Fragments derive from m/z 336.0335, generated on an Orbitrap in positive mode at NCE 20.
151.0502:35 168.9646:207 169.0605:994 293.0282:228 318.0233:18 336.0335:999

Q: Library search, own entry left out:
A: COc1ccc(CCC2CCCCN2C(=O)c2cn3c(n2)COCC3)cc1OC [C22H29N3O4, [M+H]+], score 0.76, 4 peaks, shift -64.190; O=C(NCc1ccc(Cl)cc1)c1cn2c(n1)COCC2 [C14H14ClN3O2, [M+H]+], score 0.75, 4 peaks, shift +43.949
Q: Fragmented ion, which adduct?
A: [M+H]+
Q: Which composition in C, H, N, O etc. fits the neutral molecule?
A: C14H14BrN3O2
Q: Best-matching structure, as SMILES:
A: O=C(NCc1cccc(Br)c1)c1cn2c(n1)COCC2
Q: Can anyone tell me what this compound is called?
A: N-[(3-BROMOPHENYL)METHYL]-5H,6H,8H-IMIDAZO[2,1-C][1,4]OXAZINE-2-CARBOXAMIDE
